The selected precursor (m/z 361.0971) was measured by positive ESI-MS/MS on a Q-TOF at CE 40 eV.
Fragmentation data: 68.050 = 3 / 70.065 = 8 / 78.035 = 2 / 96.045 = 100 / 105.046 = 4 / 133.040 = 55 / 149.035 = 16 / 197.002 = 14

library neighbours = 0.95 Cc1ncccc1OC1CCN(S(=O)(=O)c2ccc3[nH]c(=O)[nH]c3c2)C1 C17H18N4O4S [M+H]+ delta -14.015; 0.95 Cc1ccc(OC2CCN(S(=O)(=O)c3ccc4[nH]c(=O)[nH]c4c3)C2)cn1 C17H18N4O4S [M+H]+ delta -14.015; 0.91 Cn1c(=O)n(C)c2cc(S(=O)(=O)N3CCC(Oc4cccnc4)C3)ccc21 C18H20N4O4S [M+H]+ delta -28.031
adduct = [M+H]+
candidate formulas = C11H20O13 (-1.6 ppm), C16H16N4O4S (+1.7 ppm), C12H23F2N2O2PS2 (-2.3 ppm), C13H15ClF2N6O2 (-4.1 ppm), C9H10F6N8O (+4.6 ppm); 120 CHNOPSFCl formulas within 10 ppm
formula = C16H16N4O4S
fragments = 197.002 C7H5N2O3S+; 133.040 C7H5N2O+; 105.046 C6H5N2+; 96.045 C5H6NO+; 70.065 C4H8N+
diagnostic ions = 70.065 = pyrrolinium (proline/pyrrolidine immonium)
smiles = O=c1[nH]c2ccc(S(=O)(=O)N3CCC(Oc4cccnc4)C3)cc2[nH]1
